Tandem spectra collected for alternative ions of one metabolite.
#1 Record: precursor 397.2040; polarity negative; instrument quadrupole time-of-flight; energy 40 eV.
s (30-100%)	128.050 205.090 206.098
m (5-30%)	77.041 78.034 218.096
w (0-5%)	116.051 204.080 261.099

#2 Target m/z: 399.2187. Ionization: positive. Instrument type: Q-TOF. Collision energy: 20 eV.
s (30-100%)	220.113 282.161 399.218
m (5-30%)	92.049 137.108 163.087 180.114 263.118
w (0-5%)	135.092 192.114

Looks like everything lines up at 398.2113 from 397.2040 as [M-H]-; 398.2114 from 399.2187 as [M+H]+ neutral.
Based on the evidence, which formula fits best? C25H26N4O. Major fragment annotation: from the [M+H]+ precursor, 282.161 C17H20N3O+, 220.113 C16H14N+, 163.087 C9H11N2O+, 137.108 C8H13N2+, 92.049 C6H6N+. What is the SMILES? CCN(Cc1ccncc1)C(=O)NCC(c1ccccc1)c1c[nH]c2ccccc12.
